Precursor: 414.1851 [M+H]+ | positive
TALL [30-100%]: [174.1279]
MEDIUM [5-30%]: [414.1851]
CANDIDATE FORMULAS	C17H30F2NO6P (-0.1 ppm), C22H27N3O3S (+1.2 ppm), C14H23N9O6 (+1.7 ppm), C10H27F4N9S2 (+2.7 ppm); 61 CHNOPSFCl formulas within 5 ppm
FORMULA	C22H27N3O3S
FRAGMENTS	174.1279 C12H16N+
RDBE	11
GROUPS	amide, aniline nitrogen, sulfonamide, benzene ring
SMILES	c1c(C)cc2c(c1C)CCCN2CC(=O)N1c2ccc(S(N)(=O)=O)cc2CC1C
INSTRUMENT	Orbitrap ID-X
COLLISION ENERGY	NCE 20%
